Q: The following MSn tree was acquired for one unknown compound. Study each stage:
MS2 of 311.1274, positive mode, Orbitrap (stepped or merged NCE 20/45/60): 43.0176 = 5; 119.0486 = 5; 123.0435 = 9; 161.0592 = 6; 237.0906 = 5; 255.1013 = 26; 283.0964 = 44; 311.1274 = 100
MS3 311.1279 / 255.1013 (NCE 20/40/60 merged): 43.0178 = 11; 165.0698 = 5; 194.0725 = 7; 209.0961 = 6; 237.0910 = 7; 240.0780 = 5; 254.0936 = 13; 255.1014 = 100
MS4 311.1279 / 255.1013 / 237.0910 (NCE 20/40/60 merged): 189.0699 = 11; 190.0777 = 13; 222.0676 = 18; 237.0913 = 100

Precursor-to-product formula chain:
C19H19O4+, minus C3H4O gives C16H15O3+, minus H2O gives C16H13O2+
Anyone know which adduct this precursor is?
[M+H]+
Neutral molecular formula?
C19H18O4
Structure, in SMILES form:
CCOc1cc(-c2ccc(O)cc2)cc(=O)c2c(C)oc(C)c12
